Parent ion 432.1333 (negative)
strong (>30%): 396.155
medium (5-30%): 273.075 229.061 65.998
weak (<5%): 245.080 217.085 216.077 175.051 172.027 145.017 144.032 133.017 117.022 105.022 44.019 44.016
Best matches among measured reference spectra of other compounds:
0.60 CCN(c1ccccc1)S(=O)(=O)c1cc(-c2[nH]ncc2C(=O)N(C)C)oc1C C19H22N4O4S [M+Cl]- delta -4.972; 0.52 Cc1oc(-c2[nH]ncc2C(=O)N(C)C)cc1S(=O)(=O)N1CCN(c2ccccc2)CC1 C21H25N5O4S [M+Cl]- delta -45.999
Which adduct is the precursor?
[M+Cl]-
Candidate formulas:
C21H23N3O5 (+0.3 ppm), C9H23F4N9O2S (+1.9 ppm), C12H28ClF3N5O2P (+4.5 ppm); 55 CHNOPSFCl formulas within 5 ppm
Elemental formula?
C21H23N3O5
Interpreted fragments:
396.155 C21H22N3O5-; 229.061 C12H9N2O3-; 217.085 C11H11N3O2-; 216.077 C11H10N3O2-; 175.051 C9H7N2O2-; 65.998 C3NO-
Parent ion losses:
ClH (hydrogen chloride) to 396.155
Enter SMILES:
CCC(Nc1c(Nc2cccc(C(=O)N(C)C)c2O)c(=O)c1=O)c1ccc(C)o1
Name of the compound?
Navarixin
Instrument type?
Orbitrap ID-X
Energy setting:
NCE 15/20/60 merged
